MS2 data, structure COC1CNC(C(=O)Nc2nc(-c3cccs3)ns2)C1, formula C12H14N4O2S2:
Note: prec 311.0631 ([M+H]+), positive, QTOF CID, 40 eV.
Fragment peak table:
Intense (>30%) at m/z 68.051 [C4H6N+], 100.076 [C5H10NO+], 141.979, 184.000 [C6H6N3S2+].
Moderate (5-30%) at m/z 75.002.
Faint (<5%) at m/z 110.006.
